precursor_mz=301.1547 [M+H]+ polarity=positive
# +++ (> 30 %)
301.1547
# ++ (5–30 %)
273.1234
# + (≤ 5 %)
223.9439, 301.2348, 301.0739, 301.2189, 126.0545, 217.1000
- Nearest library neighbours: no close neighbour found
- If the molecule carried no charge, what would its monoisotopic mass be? 300.1474
- What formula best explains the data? C17H20N2O3
- Losses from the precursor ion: C2H4 (ethylene) to 273.1234
- Proposed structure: C(C)Oc1cn(C)c(C(=O)Nc2ccccc2CC)cc1=O
- Instrument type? Orbitrap ID-X
- Energy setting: NCE 20%
